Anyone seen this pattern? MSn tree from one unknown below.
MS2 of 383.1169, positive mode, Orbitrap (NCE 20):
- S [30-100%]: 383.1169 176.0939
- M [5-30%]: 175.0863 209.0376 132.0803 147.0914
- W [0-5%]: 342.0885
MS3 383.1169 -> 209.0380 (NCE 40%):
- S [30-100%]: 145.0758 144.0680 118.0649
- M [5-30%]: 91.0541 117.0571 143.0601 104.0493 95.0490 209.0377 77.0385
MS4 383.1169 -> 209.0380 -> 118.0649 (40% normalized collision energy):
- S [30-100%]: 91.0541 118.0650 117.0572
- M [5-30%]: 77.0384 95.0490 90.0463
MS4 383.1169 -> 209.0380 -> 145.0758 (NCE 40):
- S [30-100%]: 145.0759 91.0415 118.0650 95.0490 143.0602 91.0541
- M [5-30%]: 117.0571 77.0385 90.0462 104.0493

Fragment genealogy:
C19H19N4O3S+ -(C10H10N2O)-> C9H9N2O2S+ -(CHNO2S)-> C8H8N+
C19H19N4O3S+ -(C10H10N2O)-> C9H9N2O2S+ -(O2S)-> C9H9N2+
Which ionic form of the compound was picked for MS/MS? [M+H]+
Which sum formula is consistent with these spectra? C19H18N4O3S
Structure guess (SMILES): O=C1CCCc2cc(NS(=O)(=O)c3cnn(-c4ccccc4)c3)ccc2N1
